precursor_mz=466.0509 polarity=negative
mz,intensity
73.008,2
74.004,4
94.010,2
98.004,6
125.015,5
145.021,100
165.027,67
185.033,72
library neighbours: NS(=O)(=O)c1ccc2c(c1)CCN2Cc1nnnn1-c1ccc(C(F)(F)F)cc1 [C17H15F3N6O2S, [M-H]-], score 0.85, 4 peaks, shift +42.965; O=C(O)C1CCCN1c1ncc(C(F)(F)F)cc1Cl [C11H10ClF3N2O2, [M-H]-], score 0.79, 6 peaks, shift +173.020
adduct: [M+Cl]-
candidate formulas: C17H11F6N5O2 (-0.5 ppm), C16H18F5NO5S (-2.5 ppm), C18H15F2N7S2 (+3.8 ppm); 133 CHNOPSFCl formulas within 5 ppm
formula: C17H11F6N5O2
groups: amide, benzene ring, trifluoromethyl
smiles: O=C(NCc1ccc(OC(F)(F)F)cc1)c1nnn(-c2ccc(C(F)(F)F)cc2)n1
instrument: Orbitrap ID-X, MSn scans merged into one pseudo-MS2
collision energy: stepped or merged NCE 15/20/40/60
